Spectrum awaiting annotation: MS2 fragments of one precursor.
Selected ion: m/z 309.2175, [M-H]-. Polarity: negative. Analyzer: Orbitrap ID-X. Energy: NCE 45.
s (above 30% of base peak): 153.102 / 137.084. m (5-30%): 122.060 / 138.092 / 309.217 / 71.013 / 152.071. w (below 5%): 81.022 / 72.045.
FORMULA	C17H30N2O3
SMILES	CCCCCC(O)CCC(=O)NNC1=CC(=O)CC(C)(C)C1
